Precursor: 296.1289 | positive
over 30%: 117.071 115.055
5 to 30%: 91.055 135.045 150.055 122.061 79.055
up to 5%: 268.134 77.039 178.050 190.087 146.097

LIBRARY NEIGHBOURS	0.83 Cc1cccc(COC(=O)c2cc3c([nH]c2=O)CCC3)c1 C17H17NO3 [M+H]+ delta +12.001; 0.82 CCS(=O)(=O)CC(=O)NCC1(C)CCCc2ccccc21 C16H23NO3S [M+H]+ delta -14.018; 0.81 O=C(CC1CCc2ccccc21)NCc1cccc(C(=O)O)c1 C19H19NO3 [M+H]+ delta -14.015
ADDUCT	[M+H]+
NEUTRAL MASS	295.1208
CANDIDATE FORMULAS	C10H19ClFN5O2 (+1.7 ppm), C18H17NO3 (+2.6 ppm), C11H14FN7O2 (+7.9 ppm); 28 CHNOPSFCl formulas within 10 ppm
FORMULA	C18H17NO3
DIAGNOSTIC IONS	77.039 = phenyl
SMILES	Cc1cc(NC(=O)C2(c3ccccc3)CC2)ccc1C(=O)O
INSTRUMENT	Bruker timsTOF Pro 2
COLLISION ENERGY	40 eV
CCS	175.7
